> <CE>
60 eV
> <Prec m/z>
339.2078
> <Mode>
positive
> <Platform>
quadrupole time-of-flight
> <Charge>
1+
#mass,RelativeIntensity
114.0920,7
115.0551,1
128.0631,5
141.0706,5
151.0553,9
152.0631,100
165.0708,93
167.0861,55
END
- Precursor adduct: [M+H]+
- Elemental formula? C21H26N2O2
- How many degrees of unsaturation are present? 10
- Functional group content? amide, alcohol, tertiary amine, benzene ring, pyrrolidine
- Compound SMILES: CC1CC(O)CN1CC(=O)N(C)C(c1ccccc1)c1ccccc1
